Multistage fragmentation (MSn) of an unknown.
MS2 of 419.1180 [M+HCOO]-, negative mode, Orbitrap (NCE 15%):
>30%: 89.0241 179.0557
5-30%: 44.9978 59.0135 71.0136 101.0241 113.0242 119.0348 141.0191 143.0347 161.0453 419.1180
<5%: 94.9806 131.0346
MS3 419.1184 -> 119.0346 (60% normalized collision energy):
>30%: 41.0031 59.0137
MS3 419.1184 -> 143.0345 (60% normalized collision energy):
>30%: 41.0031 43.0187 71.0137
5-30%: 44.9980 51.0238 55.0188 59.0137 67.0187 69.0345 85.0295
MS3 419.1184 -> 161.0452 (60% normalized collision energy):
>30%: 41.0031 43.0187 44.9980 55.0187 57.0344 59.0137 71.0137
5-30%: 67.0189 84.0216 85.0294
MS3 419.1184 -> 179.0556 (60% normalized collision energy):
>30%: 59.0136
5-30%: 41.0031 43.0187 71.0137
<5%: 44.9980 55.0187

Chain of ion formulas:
C17H23O12- -(C13H16O8)-> C4H7O4-
C17H23O12- -(C11H16O8)-> C6H7O4-
C17H23O12- -(C11H14O7)-> C6H9O5-
C17H23O12- -(C11H12O6)-> C6H11O6-
Q: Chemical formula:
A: C16H22O10
Q: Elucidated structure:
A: C=CC1C(OC2OC(CO)C(O)C(O)C2O)OC=C2C(=O)OCCC21O
Q: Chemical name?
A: Swertiamarin
Q: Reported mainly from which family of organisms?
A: Gentianaceae
